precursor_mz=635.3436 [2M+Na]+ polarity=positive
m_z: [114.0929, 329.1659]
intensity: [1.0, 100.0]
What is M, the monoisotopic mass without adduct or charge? 306.1766. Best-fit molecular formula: C17H26N2OS. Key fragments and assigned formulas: 329.1659 C17H26N2NaOS+. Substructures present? amide, primary amine, thioether, benzene ring, pyrrolidine. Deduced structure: CC(C)(C)C(N)C(=O)N1CCC(CSc2ccccc2)C1. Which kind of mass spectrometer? Bruker timsTOF Pro 2. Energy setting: 40 eV. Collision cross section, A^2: 257.1.
